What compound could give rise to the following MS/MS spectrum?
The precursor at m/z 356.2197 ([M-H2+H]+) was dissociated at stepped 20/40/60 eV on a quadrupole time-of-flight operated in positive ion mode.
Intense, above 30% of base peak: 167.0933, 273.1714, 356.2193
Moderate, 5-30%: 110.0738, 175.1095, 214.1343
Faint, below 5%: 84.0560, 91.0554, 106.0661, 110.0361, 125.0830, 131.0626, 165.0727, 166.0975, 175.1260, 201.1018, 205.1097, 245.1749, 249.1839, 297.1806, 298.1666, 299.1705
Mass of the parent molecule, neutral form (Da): 357.2277
Molecular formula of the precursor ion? C18H26N7O+
Annotated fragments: 273.1714 C15H21N4O+, 214.1343 C13H16N3+, 167.0933 C7H11N4O+
How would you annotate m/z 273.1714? C15H21N4O+
Loss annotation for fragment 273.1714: C3H5N3
Formula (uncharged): C18H27N7O
From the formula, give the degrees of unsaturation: 9
Functional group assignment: amide, tertiary amine, pyrazole
Structure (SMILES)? Cc1nnc2n1CC(C(=O)Nc1cn(C)nc1C1CCCCC1)N(C)C2
